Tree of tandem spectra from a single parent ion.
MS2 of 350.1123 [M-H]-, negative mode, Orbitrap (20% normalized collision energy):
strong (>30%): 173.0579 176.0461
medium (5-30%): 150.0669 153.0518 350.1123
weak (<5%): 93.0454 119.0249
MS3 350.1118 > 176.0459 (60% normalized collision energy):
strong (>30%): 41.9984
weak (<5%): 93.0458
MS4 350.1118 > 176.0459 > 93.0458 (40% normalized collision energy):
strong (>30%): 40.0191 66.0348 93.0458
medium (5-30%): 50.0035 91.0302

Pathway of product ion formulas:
C17H15F3N3O2- -(C9H9F3)-> C8H6N3O2- -(C3HNO2)-> C5H5N2-
FORMULA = C17H16F3N3O2
SMILES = CNC(=O)c1ccc(NC(=O)C(C)c2ccc(C(F)(F)F)cc2)nc1
